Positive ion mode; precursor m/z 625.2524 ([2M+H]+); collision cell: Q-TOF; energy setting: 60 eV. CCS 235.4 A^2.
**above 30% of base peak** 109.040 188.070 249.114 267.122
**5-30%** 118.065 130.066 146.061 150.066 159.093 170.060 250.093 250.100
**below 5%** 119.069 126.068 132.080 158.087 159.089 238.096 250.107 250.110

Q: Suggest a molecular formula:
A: C16H16N4O3
Q: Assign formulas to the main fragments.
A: 250.100 C15H12N3O+, 159.093 C10H11N2+, 130.066 C9H8N+, 126.068 C5H8N3O+
Q: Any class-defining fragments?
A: 159.093 = tryptophan immonium, 130.066 = indolylmethyl (quinolinium)
Q: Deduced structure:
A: Cc1cc(C(=O)NC(Cc2c[nH]c3ccccc23)C(=O)O)n[nH]1
Q: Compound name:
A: 3-(1H-indol-3-yl)-2-[(5-methyl-1H-pyrazol-3-yl)formamido]propanoic acid
